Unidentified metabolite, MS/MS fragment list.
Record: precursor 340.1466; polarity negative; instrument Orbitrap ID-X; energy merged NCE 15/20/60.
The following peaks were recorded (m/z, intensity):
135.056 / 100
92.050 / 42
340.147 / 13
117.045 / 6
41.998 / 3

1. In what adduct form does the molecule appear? [M-H]-
2. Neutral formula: C19H20FN3O2
3. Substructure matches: amide, urea, benzene ring, pyrrolidine, aryl fluoride
4. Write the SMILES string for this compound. C1CC(Cc2ccc(F)cc2)N(C(=O)Nc2ccc(C(N)=O)cc2)C1
